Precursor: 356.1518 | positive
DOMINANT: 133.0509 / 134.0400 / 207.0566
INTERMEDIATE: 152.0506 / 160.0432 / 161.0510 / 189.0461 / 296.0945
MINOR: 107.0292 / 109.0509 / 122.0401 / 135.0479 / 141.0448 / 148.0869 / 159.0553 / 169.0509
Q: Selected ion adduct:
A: [M+H]+
Q: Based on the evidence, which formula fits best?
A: C18H18FN5O2
Q: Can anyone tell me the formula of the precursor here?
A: C18H19FN5O2+
Q: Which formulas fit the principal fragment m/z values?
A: 296.0945 C15H11FN5O+; 189.0461 C10H6FN2O+; 161.0510 C9H6FN2+; 160.0432 C9H5FN2+; 148.0869 C8H10N3+
Q: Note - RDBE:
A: 12
Q: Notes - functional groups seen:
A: amide; benzene ring; pyrazole; aryl fluoride
Q: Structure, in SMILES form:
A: CC(C)N(C(=O)c1nn(-c2ccc(F)cc2)ccc1=O)c1cnn(C)c1
Q: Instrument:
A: Orbitrap ID-X
Q: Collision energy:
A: NCE 60%
